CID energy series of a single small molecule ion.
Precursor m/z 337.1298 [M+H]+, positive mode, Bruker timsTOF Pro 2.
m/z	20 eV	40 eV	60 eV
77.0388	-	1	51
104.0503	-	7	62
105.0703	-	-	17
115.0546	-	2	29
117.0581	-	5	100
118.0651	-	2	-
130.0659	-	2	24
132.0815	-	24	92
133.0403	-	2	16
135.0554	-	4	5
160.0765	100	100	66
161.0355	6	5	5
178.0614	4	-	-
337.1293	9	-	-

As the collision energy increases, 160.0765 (C10H10NO+) gives way to 117.0581 (C8H7N+) as the dominant ion.
Fragments: 160.0765 C10H10NO+; 133.0403 C7H5N2O+; 132.0815 C9H10N+; 130.0659 C9H8N+; 117.0581 C8H7N+; 115.0546 C9H7+; 104.0503 C7H6N+; 77.0388 C6H5+
Formula: C18H16N4O3
Name: 2-oxo-N-(5-oxo-1-phenylpyrrolidin-3-yl)-2,3-dihydro-1H-1,3-benzodiazole-5-carboxamide
Smiles: c1cc(C(=O)NC2CC(=O)N(c3ccccc3)C2)cc2[nH]c(=O)[nH]c12
